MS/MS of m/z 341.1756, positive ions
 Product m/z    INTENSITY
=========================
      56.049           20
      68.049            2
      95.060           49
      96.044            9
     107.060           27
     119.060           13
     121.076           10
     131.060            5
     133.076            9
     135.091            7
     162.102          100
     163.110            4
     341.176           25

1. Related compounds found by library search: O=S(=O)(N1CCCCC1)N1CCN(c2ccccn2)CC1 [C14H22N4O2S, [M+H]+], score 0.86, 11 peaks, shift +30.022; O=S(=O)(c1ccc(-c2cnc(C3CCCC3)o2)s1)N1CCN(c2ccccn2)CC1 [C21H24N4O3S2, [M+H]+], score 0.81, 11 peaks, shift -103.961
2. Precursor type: [M+H]+
3. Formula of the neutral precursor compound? C22H20N4
4. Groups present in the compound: benzene ring; pyridine; piperazine
5. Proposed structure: c1ccc(N2CCN(N=C3c4ccccc4-c4ccccc43)CC2)nc1
6. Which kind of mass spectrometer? Orbitrap ID-X
7. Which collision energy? NCE 20/30/60 merged
